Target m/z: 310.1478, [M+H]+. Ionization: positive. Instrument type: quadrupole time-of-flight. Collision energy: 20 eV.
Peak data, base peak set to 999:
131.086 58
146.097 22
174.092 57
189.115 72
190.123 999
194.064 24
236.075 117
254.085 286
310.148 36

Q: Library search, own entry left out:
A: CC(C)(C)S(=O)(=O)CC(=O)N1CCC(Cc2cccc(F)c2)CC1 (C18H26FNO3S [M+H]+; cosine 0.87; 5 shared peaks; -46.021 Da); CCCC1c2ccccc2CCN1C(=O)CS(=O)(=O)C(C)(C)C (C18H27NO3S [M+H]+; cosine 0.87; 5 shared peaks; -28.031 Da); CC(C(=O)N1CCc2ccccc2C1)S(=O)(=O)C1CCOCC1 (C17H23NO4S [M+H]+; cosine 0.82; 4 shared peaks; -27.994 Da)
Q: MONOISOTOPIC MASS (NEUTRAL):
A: 309.1399
Q: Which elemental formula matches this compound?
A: C16H23NO3S
Q: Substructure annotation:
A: amide; sulfone; benzene ring; pyrrolidine
Q: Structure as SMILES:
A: CC(C)(C)S(=O)(=O)CC(=O)N1CCCC1c1ccccc1
